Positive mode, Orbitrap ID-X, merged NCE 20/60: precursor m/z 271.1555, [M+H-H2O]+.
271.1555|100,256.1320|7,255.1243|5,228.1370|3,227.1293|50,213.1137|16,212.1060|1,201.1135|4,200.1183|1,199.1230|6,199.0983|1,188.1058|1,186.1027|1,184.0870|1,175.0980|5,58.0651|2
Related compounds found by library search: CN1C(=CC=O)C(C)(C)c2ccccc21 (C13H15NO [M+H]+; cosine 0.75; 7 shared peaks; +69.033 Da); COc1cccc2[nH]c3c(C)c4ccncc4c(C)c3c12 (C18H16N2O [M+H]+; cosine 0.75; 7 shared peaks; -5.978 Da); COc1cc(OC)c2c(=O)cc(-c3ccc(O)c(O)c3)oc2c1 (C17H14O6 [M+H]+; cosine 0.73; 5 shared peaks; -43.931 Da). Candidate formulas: C15H20N4O2 (+0.6 ppm), C12H21FN4O3 (-3.4 ppm), C10H21ClN8 (+3.5 ppm); 8 CHNOPSFCl formulas within 5 ppm. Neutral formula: C15H20N4O2. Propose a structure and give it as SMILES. O(C)c1ccc(-c2[nH]ncc2C(=O)N(C)CCNC)cc1.
